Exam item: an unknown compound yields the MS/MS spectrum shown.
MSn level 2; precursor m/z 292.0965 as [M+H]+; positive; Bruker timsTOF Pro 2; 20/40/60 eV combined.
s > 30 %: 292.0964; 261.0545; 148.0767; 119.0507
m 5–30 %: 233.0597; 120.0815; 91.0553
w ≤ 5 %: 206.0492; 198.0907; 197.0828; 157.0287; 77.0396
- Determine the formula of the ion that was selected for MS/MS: C13H15ClN5O+
- Peak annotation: 261.0545 C12H10ClN4O+; 233.0597 C11H10ClN4+; 197.0828 C11H9N4+; 157.0287 C5H6ClN4+; 148.0767 C9H10NO+; 120.0815 C8H10N+; 119.0507 C8H7O+; 91.0553 C7H7+
- Which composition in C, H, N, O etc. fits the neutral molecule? C13H14ClN5O
- Structure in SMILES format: n1cnc(N)c(Cl)c1NCc1cccc(C(=O)NC)c1
